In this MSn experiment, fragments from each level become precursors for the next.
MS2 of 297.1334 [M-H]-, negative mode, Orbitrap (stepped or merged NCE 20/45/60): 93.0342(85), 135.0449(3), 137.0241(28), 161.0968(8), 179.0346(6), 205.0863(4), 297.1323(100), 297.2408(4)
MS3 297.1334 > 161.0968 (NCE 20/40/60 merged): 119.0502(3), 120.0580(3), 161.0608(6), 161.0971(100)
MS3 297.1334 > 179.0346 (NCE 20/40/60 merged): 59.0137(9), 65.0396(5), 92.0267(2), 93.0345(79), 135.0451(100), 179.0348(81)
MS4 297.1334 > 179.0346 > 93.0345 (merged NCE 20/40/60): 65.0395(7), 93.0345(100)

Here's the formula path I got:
C15H21O6- -(C4H8O5)-> C11H13O-
C15H21O6- -(C6H14O2)-> C9H7O4- -(C3H2O3)-> C6H5O-
What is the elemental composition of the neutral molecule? C15H22O6. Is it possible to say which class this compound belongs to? Sesquiterpenoids. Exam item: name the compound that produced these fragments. 3-hydroxy-4-(2,6,7-trihydroxy-6-methylheptan-2-yl)benzoic acid. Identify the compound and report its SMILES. Oc1cc(C(=O)O)ccc1C(C)(O)CCCC(C)(O)CO.
